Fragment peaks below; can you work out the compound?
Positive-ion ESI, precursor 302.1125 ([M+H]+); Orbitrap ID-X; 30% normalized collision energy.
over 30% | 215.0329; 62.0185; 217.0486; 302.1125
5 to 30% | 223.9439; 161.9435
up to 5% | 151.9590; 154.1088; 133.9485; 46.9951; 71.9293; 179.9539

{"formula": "C16H16FN3S", "groups": "guanidine; benzene ring; aryl fluoride", "smiles": "C1CNC(NCc2ccccc2Sc2ccc(F)cc2)=N1"}
